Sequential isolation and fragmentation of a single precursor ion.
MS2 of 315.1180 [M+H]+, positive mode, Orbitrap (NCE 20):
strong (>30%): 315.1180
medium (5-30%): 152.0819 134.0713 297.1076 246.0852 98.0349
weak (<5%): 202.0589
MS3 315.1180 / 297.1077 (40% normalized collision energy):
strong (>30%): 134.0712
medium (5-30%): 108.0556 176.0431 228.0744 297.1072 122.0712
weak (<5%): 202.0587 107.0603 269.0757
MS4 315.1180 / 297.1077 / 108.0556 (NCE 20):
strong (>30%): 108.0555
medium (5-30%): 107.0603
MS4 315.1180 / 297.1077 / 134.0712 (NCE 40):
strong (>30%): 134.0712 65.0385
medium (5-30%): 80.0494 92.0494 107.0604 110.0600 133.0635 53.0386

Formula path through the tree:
C12H14F3N6O+, minus H2O gives C12H12F3N6+, minus C7H6F3N3 gives C5H6N3+
C12H14F3N6O+, minus H2O gives C12H12F3N6+, minus C5H4F3N3 gives C7H8N3+
Question: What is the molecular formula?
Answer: C12H13F3N6O
Question: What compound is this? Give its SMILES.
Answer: FC(F)(F)c1ccnc(NCC2CCC(c3ncn[nH]3)O2)n1
